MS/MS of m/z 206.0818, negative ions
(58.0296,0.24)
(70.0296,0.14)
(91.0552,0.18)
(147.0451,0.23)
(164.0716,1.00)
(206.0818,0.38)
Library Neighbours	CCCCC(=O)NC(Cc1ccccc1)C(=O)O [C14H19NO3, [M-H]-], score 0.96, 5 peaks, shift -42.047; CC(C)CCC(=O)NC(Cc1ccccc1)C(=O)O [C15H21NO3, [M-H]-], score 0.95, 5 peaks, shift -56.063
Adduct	[M-H]-
Neutral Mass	207.0895
Candidate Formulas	C9H15F2NS (-1.2 ppm), C11H13NO3 (-2.3 ppm), C5H14N5O2P (+2.7 ppm); 4 CHNOPSFCl formulas within 5 ppm
Formula	C11H13NO3
Fragments	164.0716 C9H10NO2-; 147.0451 C9H7O2-; 91.0552 C7H7-; 70.0296 C3H4NO-; 58.0296 C2H4NO-
Neutral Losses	C2H2O (ketene) to 164.0716
Np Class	Amino acids and Peptides / Small peptides
Smiles	CC(=O)NC(Cc1ccccc1)C(=O)O
Name	N-Acetyl-L-phenylalanine
Reported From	Caenorhabditis elegans
Instrument	Orbitrap ID-X
Collision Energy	NCE 20
